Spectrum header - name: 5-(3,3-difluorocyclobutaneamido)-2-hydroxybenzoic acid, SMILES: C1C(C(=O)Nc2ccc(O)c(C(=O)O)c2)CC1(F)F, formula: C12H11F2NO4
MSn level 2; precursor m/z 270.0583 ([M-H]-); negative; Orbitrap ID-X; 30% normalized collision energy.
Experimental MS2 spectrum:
#M/Z | I(rel) % | label
41.9981 | 2 | CNO-
107.0372 | 4 | C6H5NO-
143.0496 | 3 | 
158.0605 | 3 | C10H8NO-
163.0558 | 7 | 
186.0553 | 22 | C11H8NO2-
206.0616 | 9 | C11H9FNO2-
226.0679 | 100 | C11H10F2NO2-
270.0578 | 19 | C12H10F2NO4-
